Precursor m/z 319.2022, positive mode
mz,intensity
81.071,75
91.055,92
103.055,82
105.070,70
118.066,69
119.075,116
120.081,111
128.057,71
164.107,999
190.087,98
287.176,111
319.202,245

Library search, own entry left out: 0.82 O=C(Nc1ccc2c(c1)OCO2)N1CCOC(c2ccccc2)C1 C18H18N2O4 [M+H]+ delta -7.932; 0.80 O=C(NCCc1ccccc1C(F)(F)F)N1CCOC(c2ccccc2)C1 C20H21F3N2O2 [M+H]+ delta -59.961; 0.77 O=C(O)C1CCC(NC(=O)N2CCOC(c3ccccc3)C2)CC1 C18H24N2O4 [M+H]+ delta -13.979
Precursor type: [M+H]+
Monoisotopic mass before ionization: 318.1943
Molecular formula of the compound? C18H26N2O3
What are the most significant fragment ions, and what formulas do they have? 164.107 C10H14NO+; 120.081 C8H10N+; 119.075 C8H9N+
Are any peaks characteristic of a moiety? 91.055 = benzyl/tropylium
SMILES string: COC1CCC(NC(=O)N2CCOC(c3ccccc3)C2)CC1
MS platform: Bruker timsTOF Pro 2
Collision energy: stepped 20/40/60 eV
Collision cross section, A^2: 181.6
